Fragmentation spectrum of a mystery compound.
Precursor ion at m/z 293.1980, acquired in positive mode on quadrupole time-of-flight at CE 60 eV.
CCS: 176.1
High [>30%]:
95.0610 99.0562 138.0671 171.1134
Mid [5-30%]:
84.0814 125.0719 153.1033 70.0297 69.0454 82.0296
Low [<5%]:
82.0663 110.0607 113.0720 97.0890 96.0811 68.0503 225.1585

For [M+H]+ the neutral molecule weighs 293.1980 - 1.0073 = 292.1907.
Neutral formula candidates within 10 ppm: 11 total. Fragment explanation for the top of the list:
C8H24N10S +0.4 ppm, 54%
C15H24N4O2 +2.7 ppm, 99%
C8H21FN10O +8.0 ppm, 84%
C10H22F2N8 -9.7 ppm, 44%
Looks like C15H24N4O2 is the answer: fragments fit, +2.7 ppm, RDBE 6.
Assigned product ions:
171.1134 C8H15N2O2+, loss of C7H10N2
138.0671 C6H8N3O+, loss of C9H17NO
99.0562 C4H7N2O+, loss of C11H18N2O
95.0610 C5H7N2+, loss of C10H18N2O2
84.0814 C5H10N+, loss of C10H15N3O2; tetrahydropyridinium (piperidine type)
Suggested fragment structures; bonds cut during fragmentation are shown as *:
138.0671 *C(=O)NCCn1cccn1
95.0610 *CCn1cccn1
84.0814 *C1CCN(*)CC1
Hit: 4-(cyclopropylmethoxy)-N-[2-(1H-pyrazol-1-yl)ethyl]piperidine-1-carboxamide, C15H24N4O2, O=C(NCCn1cccn1)N1CCC(OCC2CC2)CC1
